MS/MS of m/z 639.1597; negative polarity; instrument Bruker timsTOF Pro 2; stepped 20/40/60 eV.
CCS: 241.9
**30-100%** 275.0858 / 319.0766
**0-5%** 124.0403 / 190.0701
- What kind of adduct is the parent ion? [2M-H]-
- Elemental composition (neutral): C15H16N2O4S
- Ring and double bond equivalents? 9
- Candidate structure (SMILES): Cc1nc2c(s1)C(N(C)C(=O)c1cc(C(=O)O)co1)CCC2
